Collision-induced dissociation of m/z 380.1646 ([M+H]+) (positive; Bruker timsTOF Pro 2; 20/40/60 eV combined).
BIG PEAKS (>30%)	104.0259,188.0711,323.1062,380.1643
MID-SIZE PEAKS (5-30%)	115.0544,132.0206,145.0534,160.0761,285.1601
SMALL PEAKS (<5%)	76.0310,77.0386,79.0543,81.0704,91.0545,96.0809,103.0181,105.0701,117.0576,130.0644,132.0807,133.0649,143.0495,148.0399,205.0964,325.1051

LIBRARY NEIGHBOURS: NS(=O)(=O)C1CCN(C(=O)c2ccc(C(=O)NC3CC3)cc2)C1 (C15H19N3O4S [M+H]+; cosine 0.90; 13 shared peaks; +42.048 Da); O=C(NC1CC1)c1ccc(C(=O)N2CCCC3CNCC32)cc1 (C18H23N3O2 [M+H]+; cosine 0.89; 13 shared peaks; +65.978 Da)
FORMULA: C18H25N3O4S
SMILES: CS(=O)(=O)NC1CCCCC1NC(=O)c1ccc(C(=O)NC2CC2)cc1
